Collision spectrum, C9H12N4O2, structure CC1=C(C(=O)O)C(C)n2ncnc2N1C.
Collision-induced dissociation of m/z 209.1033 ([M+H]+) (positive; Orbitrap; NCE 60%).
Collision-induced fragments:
large at m/z 56.0493 [C3H6N+] 65.0384 [C5H5+] 82.0649 [C5H8N+] 94.0649 [C6H8N+] 95.0727 [C6H9N+] 97.0507 [C3H5N4+] 99.0664 [C3H7N4+] 149.0821 [C7H9N4+].
